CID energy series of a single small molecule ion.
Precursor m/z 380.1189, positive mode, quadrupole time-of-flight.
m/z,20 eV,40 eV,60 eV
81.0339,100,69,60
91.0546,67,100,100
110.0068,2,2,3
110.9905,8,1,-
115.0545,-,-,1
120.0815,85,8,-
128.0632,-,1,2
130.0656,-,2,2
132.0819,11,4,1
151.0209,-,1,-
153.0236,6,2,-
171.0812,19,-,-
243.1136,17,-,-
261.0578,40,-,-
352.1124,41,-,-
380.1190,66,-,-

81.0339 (C5H5O+) dominates at low energy and 91.0546 (C7H7+) at high energy.
Question: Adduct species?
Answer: [M+H]+
Question: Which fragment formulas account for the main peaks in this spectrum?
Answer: 171.0812 C12H11O+, 132.0819 C9H10N+, 120.0815 C8H10N+, 91.0546 C7H7+, 81.0339 C5H5O+
Question: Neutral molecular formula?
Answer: C19H17N5O2S
Question: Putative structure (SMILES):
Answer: O=C(Cn1nnc(-c2cccs2)n1)N(Cc1ccccc1)Cc1ccco1
Question: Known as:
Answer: N-benzyl-N-[(furan-2-yl)methyl]-2-[5-(thiophen-2-yl)-2H-1,2,3,4-tetrazol-2-yl]acetamide
